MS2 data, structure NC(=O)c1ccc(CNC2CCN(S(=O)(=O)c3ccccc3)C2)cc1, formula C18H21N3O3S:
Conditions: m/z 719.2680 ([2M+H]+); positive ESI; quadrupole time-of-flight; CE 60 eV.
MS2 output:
83.0613=5; 106.0657=17; 134.0607=100; 210.0585=2
